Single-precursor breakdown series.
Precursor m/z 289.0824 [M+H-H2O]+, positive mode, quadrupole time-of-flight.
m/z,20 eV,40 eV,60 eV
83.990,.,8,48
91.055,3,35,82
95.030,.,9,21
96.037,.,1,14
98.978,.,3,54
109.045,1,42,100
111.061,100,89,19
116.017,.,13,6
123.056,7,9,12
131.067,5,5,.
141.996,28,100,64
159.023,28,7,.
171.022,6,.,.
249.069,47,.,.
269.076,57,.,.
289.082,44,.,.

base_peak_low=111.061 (C7H8F+); base_peak_high=109.045 (C7H6F+)
Fragments	269.076 C12H14FN2O2S+, 249.069 C12H13N2O2S+, 159.023 C5H7N2O2S+, 141.996 C5H4NO2S+, 111.061 C7H8F+, 109.045 C7H6F+, 98.978 C3HNOS+, 96.037 C6H5F+
Formula	C12H16F2N2O3S
Smiles	COc1cc(C(=O)NCC2(O)CCC(F)(F)CC2)sn1
